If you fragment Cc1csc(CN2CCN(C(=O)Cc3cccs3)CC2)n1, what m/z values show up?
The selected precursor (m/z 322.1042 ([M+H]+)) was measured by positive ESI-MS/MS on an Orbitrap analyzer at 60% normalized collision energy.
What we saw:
<mzs>44.049 56.049 58.065 68.049 70.065 72.003 82.065 84.068 87.091 97.010 98.084 99.091 112.021 125.071 168.048 180.048 194.063 208.025 223.090</mzs>
<intensities>67 155 61 26 197 41 73 39 32 436 30 1000 251 22 136 38 85 40 165</intensities>
<annotation>"C2H6N+" "C3H6N+" "C3H8N+" "C4H6N+" "C4H8N+" "" "C5H8N+" "C4H8N2+" "C4H11N2+" "C5H5S+" "C5H10N2+" "C5H11N2+" "C5H6NS+" "C6H9N2O+" "C8H10NOS+" "C9H10NOS+" "C10H12NOS+" "" "C11H15N2OS+"</annotation>
